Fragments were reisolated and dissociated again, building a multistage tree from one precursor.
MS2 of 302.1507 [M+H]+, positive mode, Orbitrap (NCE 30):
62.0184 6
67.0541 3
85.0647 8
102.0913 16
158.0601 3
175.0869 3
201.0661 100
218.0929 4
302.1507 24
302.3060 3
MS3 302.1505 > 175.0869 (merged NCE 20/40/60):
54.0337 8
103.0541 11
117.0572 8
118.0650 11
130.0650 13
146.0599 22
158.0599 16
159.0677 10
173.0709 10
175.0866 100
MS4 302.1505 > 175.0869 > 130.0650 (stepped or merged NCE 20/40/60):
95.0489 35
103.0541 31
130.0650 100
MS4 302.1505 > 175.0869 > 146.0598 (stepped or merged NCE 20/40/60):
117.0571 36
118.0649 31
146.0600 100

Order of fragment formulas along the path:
C16H20N3O3+ -(C6H9NO2)-> C10H11N2O+ -(CH3NO)-> C9H8N+
C16H20N3O3+ -(C6H9NO2)-> C10H11N2O+ -(CH3N)-> C9H8NO+
Formula	C16H19N3O3
Smiles	O=C(NCc1cncc(-c2ccoc2)c1)NC1CCOCC1
